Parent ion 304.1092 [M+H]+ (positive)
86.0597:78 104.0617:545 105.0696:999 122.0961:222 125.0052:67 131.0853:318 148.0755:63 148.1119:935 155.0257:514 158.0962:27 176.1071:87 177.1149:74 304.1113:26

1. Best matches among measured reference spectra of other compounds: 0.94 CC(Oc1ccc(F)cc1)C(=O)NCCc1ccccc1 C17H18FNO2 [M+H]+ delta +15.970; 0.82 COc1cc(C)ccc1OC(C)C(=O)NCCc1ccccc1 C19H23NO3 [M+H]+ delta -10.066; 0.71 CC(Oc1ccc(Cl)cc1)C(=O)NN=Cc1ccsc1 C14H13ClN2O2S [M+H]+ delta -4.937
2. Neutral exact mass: 303.1026
3. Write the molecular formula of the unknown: C17H18ClNO2
4. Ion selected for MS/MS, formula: C17H19ClNO2+
5. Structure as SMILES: CC(Oc1ccccc1Cl)C(=O)NCCc1ccccc1
6. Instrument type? Orbitrap ID-X
7. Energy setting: NCE 30
